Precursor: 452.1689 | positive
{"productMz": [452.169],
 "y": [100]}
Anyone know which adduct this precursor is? [M+H]+. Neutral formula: C24H20F3N5O. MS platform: Orbitrap ID-X. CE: NCE 20.
